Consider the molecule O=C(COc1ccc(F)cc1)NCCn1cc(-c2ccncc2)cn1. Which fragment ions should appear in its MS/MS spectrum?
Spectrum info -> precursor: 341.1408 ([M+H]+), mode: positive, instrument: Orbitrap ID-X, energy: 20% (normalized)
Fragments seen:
mz: [146.0707, 341.1402]
height: [8, 100]
annotation: ["C8H8N3+", "C18H18FN4O2+"]
